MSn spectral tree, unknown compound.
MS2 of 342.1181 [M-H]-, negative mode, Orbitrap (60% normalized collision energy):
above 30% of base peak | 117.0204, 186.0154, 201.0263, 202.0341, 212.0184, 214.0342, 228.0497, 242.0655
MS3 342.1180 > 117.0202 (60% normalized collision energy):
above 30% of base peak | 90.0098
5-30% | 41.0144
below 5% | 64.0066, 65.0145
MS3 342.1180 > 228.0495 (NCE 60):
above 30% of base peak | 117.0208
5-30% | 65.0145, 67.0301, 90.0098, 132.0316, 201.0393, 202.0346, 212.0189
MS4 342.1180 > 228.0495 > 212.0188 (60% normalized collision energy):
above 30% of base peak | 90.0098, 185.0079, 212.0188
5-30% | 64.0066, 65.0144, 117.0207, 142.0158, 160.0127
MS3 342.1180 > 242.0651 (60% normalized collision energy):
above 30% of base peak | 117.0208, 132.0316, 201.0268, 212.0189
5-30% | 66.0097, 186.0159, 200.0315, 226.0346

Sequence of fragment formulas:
C14H15F3N5O2- -(C9H14F3NO2)-> C5HN4-
C14H15F3N5O2- -(C6H10O2)-> C8H5F3N5- -(CH4)-> C7HF3N5-
C14H15F3N5O2- -(C5H8O2)-> C9H7F3N5-
- Formula: C14H16F3N5O2
- 2D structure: FC(F)(F)c1nc(N2CCOC3(CCCOC3)C2)c2[nH]cnc2n1
